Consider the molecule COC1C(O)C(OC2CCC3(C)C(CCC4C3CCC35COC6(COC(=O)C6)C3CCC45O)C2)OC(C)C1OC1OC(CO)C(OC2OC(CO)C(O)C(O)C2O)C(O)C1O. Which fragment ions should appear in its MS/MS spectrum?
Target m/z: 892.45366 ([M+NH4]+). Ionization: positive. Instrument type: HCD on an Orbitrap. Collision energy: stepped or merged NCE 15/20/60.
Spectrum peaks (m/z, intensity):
69.03323:7[C4H5O+] 77.05947:10[C3H9O2+] 83.04892:13 85.02816:51[C4H5O2+] 97.02816:8[C5H5O2+] 99.04385:14[C5H7O2+] 111.04387:17 117.05452:9[C5H9O3+] 129.05447:54[C6H9O3+] 143.07029:9 145.04947:16[C6H9O4+] 161.08084:8 163.05997:8[C6H11O5+] 255.08670:7 273.09718:17 323.13399:100 325.11331:14[C12H21O10+] 355.22697:9[C23H31O3+] 373.23757:36[C23H33O4+] 391.24764:11[C23H35O5+]
